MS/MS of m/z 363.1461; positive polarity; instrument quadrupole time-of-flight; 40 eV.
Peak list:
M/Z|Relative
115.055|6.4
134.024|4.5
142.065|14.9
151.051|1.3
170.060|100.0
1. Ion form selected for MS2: [M+H]+
2. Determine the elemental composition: C20H18N4O3
3. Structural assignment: Cc1ccc2cccc(C(=O)N3CC4CC3C4c3ocnc3C(N)=O)c2n1
